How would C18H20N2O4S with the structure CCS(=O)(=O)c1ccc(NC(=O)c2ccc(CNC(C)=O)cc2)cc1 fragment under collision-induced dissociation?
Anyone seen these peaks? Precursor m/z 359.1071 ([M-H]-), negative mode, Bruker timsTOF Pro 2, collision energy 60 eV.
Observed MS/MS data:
m/z (Th), abundance, assignment
104.051, 100, C7H6N-
223.088, 84, C14H11N2O-
118.030, 48, C7H4NO-
148.077, 23, C9H10NO-
209.085, 19, 
146.063, 14, 
251.082, 14, C15H11N2O2-
90.035, 13, C6H4N-
134.024, 11, 
265.100, 7, 
117.022, 7, C7H3NO-
251.091, 2, 
90.047, 2, C7H6-
195.070, 2, 
